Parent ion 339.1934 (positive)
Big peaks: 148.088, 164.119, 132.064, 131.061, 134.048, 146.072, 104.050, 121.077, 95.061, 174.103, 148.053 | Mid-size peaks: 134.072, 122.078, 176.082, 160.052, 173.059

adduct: [M+H]+
formula: C18H22N6O
groups: aniline nitrogen; benzene ring; piperazine; imidazole; pyrimidine
smiles: CC(C)c1nccc(N2CCN(c3cccc4[nH]c(=O)[nH]c34)CC2)n1
instrument: Bruker timsTOF Pro 2
collision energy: 60 eV
ccs: 191.8
